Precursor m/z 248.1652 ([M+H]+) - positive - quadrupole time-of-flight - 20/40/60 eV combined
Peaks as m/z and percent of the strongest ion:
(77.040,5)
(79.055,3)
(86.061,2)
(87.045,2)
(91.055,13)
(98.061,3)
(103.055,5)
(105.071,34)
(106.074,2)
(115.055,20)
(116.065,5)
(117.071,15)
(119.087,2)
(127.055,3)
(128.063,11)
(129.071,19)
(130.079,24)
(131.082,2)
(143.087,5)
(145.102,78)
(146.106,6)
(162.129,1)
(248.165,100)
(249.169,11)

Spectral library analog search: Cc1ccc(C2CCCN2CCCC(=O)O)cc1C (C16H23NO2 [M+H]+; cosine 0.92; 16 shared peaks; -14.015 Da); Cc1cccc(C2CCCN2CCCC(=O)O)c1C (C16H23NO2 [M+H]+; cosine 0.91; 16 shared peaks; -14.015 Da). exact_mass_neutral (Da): 247.1572. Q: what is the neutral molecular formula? C15H21NO2. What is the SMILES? Cc1ccccc1C1CCCN1CCCC(=O)O. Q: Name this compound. 4-[2-(2-methylphenyl)pyrrolidin-1-yl]butanoic acid.
